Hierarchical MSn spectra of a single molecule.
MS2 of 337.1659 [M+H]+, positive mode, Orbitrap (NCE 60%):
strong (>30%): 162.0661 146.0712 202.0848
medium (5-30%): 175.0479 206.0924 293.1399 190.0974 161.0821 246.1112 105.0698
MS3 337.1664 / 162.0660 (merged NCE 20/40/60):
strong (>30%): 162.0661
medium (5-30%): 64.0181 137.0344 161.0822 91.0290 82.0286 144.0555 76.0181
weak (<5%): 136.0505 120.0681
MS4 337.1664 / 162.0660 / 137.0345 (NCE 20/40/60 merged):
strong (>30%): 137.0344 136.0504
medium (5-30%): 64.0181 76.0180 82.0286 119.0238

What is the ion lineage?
C19H21N4O2+, minus C11H13NO gives C8H8N3O+
Molecular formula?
C19H20N4O2
What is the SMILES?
c1ccc(CCc2nc(-c3ccnc(N4CCOCC4)c3)no2)cc1
Can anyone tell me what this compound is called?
4-{4-[5-(2-PHENYLETHYL)-1,2,4-OXADIAZOL-3-YL]PYRIDIN-2-YL}MORPHOLINE
